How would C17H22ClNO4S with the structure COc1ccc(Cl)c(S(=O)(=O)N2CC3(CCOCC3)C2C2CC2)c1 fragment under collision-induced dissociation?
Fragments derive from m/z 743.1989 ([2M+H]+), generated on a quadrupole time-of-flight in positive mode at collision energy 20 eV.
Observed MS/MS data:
133.1010:56 235.0026:77 354.0923:100 372.1034:57.
Collision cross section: 244.0
